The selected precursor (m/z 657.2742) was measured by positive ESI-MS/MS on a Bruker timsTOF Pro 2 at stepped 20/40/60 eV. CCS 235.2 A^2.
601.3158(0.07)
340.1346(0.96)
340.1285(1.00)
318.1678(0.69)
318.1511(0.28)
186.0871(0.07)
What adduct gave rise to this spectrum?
[2M+Na]+
Molecular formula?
C18H20FNO3
Report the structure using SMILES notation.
COc1ccc(CC(=O)NC(C)c2cccc(F)c2)c(OC)c1
Assigned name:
2-(2,4-dimethoxyphenyl)-N-[1-(3-fluorophenyl)ethyl]acetamide
